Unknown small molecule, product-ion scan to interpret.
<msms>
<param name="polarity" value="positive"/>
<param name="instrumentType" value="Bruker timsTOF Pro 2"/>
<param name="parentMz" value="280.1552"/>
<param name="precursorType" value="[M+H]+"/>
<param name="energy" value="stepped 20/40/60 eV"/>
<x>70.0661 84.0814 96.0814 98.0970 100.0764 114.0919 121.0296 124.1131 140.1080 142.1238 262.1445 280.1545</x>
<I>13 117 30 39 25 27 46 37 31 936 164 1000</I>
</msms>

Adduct [M+H]+ -> M = 280.1552 - 1.0073 = 279.1479 Da
Formula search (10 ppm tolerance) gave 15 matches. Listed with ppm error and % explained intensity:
C8H21N7O2S +0.6 ppm, 97%
C12H22FNO5 -1.0 ppm, 97%
C15H21NO4 +3.1 ppm, 100%
C10H22ClN5O2 +6.2 ppm, 97%
The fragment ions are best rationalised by C15H21NO4 (delta +3.1 ppm, RDBE 6).
Sub-formulas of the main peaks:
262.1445 C15H20NO3+, loss of water (H2O)
142.1238 C8H16NO+, loss of C7H6O3
121.0296 C7H5O2+, loss of C8H17NO2
98.0970 C6H12N+, loss of C9H10O4
84.0814 C5H10N+, loss of C10H12O4
The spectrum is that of 2-[2-(2,6-dimethylmorpholin-4-yl)ethoxy]benzoic acid, C15H21NO4, SMILES CC1CN(CCOc2ccccc2C(=O)O)CC(C)O1.
Note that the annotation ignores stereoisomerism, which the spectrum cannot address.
